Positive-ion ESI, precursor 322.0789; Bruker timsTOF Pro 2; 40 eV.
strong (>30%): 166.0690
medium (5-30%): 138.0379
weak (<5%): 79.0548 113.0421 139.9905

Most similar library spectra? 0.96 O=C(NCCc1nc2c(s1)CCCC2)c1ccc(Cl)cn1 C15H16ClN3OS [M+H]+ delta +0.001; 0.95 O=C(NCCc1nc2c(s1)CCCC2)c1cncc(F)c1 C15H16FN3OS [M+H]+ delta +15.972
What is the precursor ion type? [M+H]+
Which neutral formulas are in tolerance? C15H16ClN3OS (+4.2 ppm), C8H15F3N3O5P (+4.6 ppm), C9H15N5O6S (-8.3 ppm); 75 CHNOPSFCl formulas within 10 ppm
State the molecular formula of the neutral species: C15H16ClN3OS
Main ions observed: 166.0690 C9H12NS+, 138.0379 C7H8NS+
Predicted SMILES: O=C(NCCc1nc2c(s1)CCCC2)c1ccncc1Cl
